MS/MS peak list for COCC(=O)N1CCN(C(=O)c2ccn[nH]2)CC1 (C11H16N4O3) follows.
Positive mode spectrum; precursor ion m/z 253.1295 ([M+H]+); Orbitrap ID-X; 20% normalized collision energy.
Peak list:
n|m/z (Th)|I|Annotation
1|95.024|338|C4H3N2O+
2|113.035|185|
3|138.066|341|C6H8N3O+
4|159.113|999|C7H15N2O2+
5|181.109|79|C8H13N4O+
6|193.109|1000|C9H13N4O+
7|221.104|68|C10H13N4O2+
8|253.130|921|C11H17N4O3+
